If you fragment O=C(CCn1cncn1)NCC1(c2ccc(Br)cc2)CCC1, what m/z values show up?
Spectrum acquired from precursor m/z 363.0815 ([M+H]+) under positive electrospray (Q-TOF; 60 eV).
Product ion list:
m/z,I(rel)
168.965,100
129.070,27
90.046,16
116.063,10
143.086,10
72.045,7
144.094,7
